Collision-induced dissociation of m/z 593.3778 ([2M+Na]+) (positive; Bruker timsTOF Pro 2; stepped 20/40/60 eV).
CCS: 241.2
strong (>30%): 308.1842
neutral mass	285.1940
formula	C15H27NO4
